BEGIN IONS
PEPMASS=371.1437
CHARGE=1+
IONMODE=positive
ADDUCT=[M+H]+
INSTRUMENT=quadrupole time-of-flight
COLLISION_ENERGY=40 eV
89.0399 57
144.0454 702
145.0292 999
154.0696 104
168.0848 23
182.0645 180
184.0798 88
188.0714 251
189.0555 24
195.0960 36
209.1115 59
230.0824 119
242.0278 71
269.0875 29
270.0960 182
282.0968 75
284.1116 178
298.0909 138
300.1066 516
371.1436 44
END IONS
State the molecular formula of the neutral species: C20H22N2O3S
Elucidated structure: CC(C)(C)c1csc(C2CN(C(=O)c3cc4ccccc4o3)CCO2)n1
What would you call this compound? 4-(1-benzofuran-2-carbonyl)-2-(4-tert-butyl-1,3-thiazol-2-yl)morpholine
